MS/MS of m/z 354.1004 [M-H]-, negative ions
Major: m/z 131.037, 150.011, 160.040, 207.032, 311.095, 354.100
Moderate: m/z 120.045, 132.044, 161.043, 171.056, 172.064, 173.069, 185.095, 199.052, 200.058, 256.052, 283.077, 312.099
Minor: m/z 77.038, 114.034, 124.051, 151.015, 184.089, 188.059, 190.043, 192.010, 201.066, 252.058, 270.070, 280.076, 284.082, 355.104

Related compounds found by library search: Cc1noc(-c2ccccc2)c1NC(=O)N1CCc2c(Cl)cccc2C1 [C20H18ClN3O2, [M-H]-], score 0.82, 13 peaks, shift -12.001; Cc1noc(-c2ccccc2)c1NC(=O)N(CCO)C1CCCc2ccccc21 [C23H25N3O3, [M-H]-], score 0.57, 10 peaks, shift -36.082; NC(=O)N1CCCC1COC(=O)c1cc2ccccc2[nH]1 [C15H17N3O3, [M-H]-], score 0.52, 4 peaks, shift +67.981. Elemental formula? C19H18ClN3O2. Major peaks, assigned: 284.082 C18H10N3O-; 201.066 C11H9N2O2-; 199.052 C11H7N2O2-; 171.056 C10H7N2O-; 150.011 C8H5ClN-; 77.038 C6H5-. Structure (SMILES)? N(C(=O)N(C)Cc1cccc(Cl)c1)c1c(C)noc1-c1ccccc1. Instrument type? Bruker timsTOF Pro 2. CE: stepped 20/40/60 eV. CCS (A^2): 196.4.
